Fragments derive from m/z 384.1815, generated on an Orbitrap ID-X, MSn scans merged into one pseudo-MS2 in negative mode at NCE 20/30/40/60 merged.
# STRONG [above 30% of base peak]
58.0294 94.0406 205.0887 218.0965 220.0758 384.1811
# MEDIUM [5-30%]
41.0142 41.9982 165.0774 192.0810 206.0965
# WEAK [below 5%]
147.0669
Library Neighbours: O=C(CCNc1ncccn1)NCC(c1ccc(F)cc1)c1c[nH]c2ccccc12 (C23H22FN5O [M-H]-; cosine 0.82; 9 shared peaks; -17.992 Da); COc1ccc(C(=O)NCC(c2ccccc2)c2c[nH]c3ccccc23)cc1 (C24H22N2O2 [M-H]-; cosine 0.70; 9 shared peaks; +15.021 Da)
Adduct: [M-H]-
Candidate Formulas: C16H28N5O4P (+2.3 ppm), C17H36ClNO2S2 (+3.1 ppm), C23H23N5O (-3.9 ppm), C12H29Cl2N9O (+4.1 ppm); 29 CHNOPSFCl formulas within 5 ppm
Formula: C23H23N5O
Fragments: 218.0965 C16H12N-, 205.0887 C15H11N-, 165.0774 C7H9N4O-, 94.0406 C4H4N3-, 58.0294 C2H4NO-
Groups: amide, benzene ring, indole, pyrimidine
Smiles: O=C(CCNc1ncccn1)NCC(c1ccccc1)c1c[nH]c2ccccc12
